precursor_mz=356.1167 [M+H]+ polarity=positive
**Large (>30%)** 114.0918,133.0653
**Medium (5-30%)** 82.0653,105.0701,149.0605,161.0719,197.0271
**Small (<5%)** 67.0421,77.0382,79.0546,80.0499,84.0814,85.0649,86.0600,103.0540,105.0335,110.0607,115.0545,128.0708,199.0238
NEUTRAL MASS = 355.1090
CANDIDATE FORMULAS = C10H20F3NO9 (+1.1 ppm), C16H21NO6S (+1.3 ppm), C9H19ClFN9OS (-3.3 ppm), C13H18F4N3O2P (+6.0 ppm); 85 CHNOPSFCl formulas within 10 ppm
FORMULA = C16H21NO6S
FRAGMENTS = 197.0271 C9H9O3S+; 133.0653 C9H9O+; 114.0918 C6H12NO+
GROUPS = carboxylic acid, methoxy, sulfonamide, benzene ring, pyrrolidine
SMILES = COCC1(C(=O)O)CCCN1S(=O)(=O)c1ccc2c(c1)CCCO2
INSTRUMENT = Bruker timsTOF Pro 2
COLLISION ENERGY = 40 eV
CCS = 174.3
